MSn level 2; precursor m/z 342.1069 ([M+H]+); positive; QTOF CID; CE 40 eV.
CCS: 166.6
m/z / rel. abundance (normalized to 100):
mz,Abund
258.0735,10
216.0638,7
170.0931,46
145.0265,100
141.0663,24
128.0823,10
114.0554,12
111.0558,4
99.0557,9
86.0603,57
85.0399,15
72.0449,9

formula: C15H14F3N3O3
smiles: Cc1nnc(C2CN(C(=O)Cc3cc(F)c(F)cc3F)CCO2)o1
